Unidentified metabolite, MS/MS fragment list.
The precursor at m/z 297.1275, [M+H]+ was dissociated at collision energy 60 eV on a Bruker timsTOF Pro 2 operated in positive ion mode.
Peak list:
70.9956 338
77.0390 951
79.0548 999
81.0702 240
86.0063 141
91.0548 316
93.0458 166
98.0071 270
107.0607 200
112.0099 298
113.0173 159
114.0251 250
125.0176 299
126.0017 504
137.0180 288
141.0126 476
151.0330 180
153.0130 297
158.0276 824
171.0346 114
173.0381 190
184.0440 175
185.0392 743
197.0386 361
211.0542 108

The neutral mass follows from [M+H]+ as 297.1275 - 1.0073 = 296.1202 Da.
Entry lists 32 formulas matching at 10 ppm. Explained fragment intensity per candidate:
C14H20N2O3S +2.6 ppm, 100%
C8H21N6O2PS +6.1 ppm, 91%
C11H18F2N2O5 +6.2 ppm, 79%
Record: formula C14H20N2O3S; mass accuracy +2.6 ppm; RDBE 6; chosen by fragment support.
Major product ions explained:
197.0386 C8H9N2O2S+, loss of C6H12O
185.0392 C7H9N2O2S+, loss of C7H12O
158.0276 C6H8NO2S+, loss of C8H13NO
141.0126 C5H5N2OS+, loss of C9H16O2
126.0017 C5H4NOS+, loss of C9H17NO2
125.0176 C5H5N2S+, loss of C9H16O3
91.0548 C7H7+, loss of C7H14N2O3S
79.0548 C6H7+, loss of C8H14N2O3S
77.0390 C6H5+, loss of C8H16N2O3S
Match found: C14H20N2O3S / COC(=O)c1sc(NCC2CCC(C3CC3)O2)nc1C
